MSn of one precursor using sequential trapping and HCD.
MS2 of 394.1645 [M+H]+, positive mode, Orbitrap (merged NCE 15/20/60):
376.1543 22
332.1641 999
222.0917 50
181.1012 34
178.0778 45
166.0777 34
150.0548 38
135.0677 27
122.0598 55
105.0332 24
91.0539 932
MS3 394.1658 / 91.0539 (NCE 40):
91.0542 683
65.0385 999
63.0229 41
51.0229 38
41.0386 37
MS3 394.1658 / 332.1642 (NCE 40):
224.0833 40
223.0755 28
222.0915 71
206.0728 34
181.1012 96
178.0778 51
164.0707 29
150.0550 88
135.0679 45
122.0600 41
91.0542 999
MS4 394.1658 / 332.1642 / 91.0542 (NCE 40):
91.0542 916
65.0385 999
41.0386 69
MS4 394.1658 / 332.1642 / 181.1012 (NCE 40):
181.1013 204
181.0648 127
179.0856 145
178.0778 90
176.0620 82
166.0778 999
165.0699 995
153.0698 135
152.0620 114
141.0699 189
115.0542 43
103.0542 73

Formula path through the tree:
C23H24NO5+, minus C16H17NO5 gives C7H7+
C23H24NO5+, minus CH2O3 gives C22H22NO2+, minus C15H15NO2 gives C7H7+
formula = C23H23NO5
name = 2-amino-3-[3,4-bis(phenylmethoxy)phenyl]-3-hydroxypropanoic acid
smiles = NC(C(=O)O)C(O)c1ccc(OCc2ccccc2)c(OCc2ccccc2)c1
